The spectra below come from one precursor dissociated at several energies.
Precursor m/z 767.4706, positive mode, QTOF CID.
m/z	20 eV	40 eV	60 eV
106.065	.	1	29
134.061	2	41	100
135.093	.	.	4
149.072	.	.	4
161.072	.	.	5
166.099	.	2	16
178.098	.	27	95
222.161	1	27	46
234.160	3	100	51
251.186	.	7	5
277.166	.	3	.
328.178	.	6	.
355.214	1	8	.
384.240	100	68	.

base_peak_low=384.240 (C21H30N5O2+); base_peak_high=134.061 (C8H8NO+)
ADDUCT	[2M+H]+
FRAGMENTS	384.240 C21H30N5O2+; 234.160 C13H20N3O+; 222.161 C12H20N3O+; 178.098 C9H12N3O+; 166.099 C8H12N3O+; 134.061 C8H8NO+; 106.065 C7H8N+
FORMULA	C21H29N5O2
SMILES	Cn1cc(C2C(CNC(=O)c3cc[nH]c3C3CC3)CC(=O)N2C(C)(C)C)cn1
